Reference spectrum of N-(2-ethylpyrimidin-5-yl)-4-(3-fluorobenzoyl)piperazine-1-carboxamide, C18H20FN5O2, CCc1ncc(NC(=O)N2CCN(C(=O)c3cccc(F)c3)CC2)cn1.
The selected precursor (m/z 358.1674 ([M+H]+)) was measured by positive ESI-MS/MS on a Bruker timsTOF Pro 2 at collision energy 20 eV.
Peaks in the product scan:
strong (>30%): 150.0666 [C7H8N3O+] 358.1681 [C18H21FN5O2+] 209.1088 [C11H14FN2O+]
medium (5-30%): 123.0247 [C7H4FO+] 235.0883 [C12H12FN2O2+]
weak (<5%): 166.0672 [C9H9FNO+]
CCS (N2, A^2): 182.2
